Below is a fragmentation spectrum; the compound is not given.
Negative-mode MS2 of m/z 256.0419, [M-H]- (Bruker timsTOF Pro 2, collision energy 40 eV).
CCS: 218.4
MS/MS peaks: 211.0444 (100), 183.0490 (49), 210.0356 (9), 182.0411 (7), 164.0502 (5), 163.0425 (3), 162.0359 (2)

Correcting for [M-H]-, the parent compound comes out at 256.0419 + 1.0073 = 257.0492 Da.
Elemental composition C14H8FNO3 (+1.4 ppm, RDBE 11), picked from 30 formulas within 10 ppm.
Assigned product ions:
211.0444 C13H6FNO-, loss of CHO2
210.0356 C13H5FNO-, loss of formic acid (or H2O + CO) (CH2O2)
183.0490 C12H6FN-, loss of C2HO3
182.0411 C12H5FN-, loss of C2H2O3
164.0502 C12H6N-, loss of C2HFO3
163.0425 C12H5N-, loss of C2H2FO3
Identified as O=C(O)c1ccc2noc(-c3ccc(F)cc3)c2c1 (molecular formula C14H8FNO3).
Similar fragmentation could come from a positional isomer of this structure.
